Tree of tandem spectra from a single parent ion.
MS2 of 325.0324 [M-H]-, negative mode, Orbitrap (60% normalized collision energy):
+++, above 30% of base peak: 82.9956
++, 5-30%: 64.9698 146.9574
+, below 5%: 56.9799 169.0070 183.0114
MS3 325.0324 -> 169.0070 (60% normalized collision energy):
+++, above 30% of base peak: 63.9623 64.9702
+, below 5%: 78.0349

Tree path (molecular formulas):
C13H13N2O4S2- -(C7H8O2S)-> C6H5N2O2S-
{"formula": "C13H14N2O4S2", "smiles": "CC(C(=O)O)N(Cc1cccnc1)S(=O)(=O)c1ccsc1"}
